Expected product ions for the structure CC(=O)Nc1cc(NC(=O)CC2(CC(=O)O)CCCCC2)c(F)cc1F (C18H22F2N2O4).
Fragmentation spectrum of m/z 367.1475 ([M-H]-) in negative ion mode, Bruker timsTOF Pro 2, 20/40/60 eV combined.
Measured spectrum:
(367.1481, 999),(185.0526, 609),(347.1404, 250),(283.1446, 248),(143.0426, 240),(186.0450, 120),(137.0973, 99),(303.1506, 98),(165.0469, 97),(181.0870, 86),(122.0288, 83),(267.1137, 65),(207.0571, 49),(150.0232, 40),(261.1402, 40)
Collision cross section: 187.0
